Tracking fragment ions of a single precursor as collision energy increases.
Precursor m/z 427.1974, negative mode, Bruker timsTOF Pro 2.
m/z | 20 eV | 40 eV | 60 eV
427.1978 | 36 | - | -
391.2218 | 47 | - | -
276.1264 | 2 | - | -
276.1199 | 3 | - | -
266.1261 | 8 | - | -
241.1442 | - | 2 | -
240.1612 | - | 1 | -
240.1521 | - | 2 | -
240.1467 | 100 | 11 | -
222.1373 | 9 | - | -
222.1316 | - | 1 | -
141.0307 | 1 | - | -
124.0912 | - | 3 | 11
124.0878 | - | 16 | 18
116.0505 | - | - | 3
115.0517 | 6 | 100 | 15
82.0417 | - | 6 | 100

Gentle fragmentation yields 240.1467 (C10H18N5O2-) as the main ion, while stronger fragmentation makes 82.0417 (C3H4N3-) the main ion.
ADDUCT: [M+Cl]-
FORMULA: C17H28N8O3
SMILES: CC(C)n1nccc1NC(=O)NCC(O)CNC(=O)Nc1ccnn1C(C)C
